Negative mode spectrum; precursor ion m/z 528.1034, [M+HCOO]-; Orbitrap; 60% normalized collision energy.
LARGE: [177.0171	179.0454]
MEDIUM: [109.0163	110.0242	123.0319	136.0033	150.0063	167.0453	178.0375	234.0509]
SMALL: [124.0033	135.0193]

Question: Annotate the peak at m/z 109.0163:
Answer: C5H3NO2-
Question: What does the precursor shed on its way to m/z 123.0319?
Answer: C19H15F2N2O4S
Question: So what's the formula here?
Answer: C24H19F2N3O4S
Question: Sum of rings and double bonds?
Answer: 16
Question: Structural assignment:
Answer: c1(F)ccc2c(c1F)CSc1ccccc1C2N1C2COCCN2C(=O)c2c(O)c(=O)ccn21
Question: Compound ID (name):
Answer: Baloxavir
